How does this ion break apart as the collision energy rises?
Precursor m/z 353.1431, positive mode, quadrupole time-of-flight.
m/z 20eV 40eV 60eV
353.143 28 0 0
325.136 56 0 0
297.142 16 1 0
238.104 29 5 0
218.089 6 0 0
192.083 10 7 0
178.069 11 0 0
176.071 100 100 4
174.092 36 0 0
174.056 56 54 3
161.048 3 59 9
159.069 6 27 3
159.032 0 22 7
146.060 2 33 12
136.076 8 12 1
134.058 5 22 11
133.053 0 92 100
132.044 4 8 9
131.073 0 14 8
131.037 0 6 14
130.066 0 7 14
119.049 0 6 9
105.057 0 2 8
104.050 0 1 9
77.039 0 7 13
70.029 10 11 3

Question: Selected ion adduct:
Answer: [M+H]+
Question: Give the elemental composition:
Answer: C16H18F2N4O3
Question: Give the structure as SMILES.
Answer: COc1cccc(-n2cc(C(=O)N3CCOCC3CC(F)F)nn2)c1
